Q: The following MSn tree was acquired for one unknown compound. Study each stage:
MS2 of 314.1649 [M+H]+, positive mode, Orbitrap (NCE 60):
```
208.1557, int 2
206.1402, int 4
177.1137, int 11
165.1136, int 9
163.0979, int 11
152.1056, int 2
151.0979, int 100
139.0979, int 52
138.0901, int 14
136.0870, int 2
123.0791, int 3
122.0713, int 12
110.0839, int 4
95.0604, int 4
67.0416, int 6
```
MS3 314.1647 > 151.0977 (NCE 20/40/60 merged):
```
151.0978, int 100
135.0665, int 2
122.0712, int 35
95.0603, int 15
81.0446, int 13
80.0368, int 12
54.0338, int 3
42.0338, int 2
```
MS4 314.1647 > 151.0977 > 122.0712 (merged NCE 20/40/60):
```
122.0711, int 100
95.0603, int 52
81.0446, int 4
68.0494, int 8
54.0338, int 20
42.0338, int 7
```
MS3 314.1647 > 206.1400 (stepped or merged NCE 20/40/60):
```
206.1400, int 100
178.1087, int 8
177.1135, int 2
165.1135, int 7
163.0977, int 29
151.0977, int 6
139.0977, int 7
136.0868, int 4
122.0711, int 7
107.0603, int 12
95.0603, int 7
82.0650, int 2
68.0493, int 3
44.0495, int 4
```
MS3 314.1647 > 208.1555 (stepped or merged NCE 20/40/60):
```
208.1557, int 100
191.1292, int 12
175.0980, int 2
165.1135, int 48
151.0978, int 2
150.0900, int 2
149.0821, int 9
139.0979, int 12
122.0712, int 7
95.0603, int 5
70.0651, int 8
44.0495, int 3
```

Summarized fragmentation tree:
C13H24N5O2S+ -(C6H13NO2S)-> C7H11N4+ -(CH3N)-> C6H8N3+
C13H24N5O2S+ -(C3H8O2S)-> C10H16N5+
C13H24N5O2S+ -(C3H6O2S)-> C10H18N5+
Neutral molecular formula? C13H23N5O2S
Compound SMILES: CCCS(=O)(=O)N1CCN(c2cc(N(C)C)cnn2)CC1
